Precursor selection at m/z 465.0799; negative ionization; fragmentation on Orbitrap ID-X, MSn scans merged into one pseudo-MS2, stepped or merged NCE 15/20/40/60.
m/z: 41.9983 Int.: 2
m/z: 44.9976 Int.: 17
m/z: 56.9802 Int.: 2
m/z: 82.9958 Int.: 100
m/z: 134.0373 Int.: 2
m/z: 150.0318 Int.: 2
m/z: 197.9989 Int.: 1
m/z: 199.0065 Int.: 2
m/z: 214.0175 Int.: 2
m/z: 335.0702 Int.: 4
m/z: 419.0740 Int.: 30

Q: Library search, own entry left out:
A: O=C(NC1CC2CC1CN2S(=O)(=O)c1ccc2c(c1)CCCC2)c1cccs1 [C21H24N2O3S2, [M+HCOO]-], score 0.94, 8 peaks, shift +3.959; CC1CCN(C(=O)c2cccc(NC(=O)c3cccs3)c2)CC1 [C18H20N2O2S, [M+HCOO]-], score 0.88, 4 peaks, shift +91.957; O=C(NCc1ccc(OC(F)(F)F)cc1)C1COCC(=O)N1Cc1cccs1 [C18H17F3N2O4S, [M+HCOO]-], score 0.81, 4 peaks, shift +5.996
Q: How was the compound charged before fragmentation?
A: [M+HCOO]-
Q: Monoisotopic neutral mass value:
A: 420.0814
Q: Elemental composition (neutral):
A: C19H20N2O5S2
Q: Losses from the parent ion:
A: CH2O2 (formic acid from the adduct) to 419.0740
Q: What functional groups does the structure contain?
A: amide, sulfonamide, benzene ring, piperidine, pyrrolidine, thiophene
Q: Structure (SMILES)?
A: O=C(NC1CC2CC1CN2S(=O)(=O)c1ccc2c(c1)OCCO2)c1cccs1
